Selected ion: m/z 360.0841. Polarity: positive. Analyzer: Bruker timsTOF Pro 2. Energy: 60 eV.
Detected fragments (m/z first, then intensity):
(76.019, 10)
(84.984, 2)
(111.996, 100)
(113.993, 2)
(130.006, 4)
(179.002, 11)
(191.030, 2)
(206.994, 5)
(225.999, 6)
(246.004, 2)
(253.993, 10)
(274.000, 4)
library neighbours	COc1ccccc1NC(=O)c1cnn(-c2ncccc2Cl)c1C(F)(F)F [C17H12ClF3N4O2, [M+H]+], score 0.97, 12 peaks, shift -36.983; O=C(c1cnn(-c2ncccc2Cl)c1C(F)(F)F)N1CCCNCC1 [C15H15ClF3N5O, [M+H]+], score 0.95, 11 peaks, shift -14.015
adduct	[M+H]+
neutral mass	359.0761
formula	C14H13ClF3N5O
smiles	NC1CCN(C(=O)c2cnn(-c3ncccc3Cl)c2C(F)(F)F)C1
